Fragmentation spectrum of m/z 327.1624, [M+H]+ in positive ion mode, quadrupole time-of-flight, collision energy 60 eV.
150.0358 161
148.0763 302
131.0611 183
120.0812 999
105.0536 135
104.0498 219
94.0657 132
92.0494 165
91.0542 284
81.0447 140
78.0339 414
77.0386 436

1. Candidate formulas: C12H27ClN4O2S (+2.4 ppm), C18H19FN4O (+2.6 ppm), C14H27FO5S (-3.7 ppm), C21H18N4 (+6.1 ppm), C15H23FN4OS (-7.8 ppm); 40 CHNOPSFCl formulas within 10 ppm
2. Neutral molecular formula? C18H19FN4O
3. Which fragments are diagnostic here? 91.0542 = benzyl/tropylium, 77.0386 = phenyl
4. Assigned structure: c1cc(C(=O)N2CCCc3ccc(F)cc32)nnc1N1CCCC1
